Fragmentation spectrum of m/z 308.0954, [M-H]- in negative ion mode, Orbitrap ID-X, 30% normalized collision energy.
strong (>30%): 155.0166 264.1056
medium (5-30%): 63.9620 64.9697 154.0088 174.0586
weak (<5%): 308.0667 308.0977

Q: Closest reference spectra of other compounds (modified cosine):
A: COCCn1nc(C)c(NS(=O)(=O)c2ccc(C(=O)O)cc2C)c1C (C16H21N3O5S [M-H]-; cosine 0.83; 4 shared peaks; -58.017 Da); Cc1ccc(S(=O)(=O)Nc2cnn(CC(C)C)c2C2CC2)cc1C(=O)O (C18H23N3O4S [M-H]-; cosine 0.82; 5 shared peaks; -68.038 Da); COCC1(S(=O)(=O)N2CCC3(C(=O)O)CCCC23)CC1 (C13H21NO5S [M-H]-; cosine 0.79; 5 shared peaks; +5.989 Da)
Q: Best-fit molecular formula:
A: C15H19NO4S
Q: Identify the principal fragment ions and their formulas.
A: 264.1056 C14H18NO2S-; 174.0586 C7H12NO2S-; 155.0166 C7H7O2S-; 154.0088 C7H6O2S-; 64.9697 HO2S-; 63.9620 O2S-
Q: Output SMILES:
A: CC1=CC(C)CN(S(=O)(=O)c2ccc(C(=O)O)c(C)c2)C1
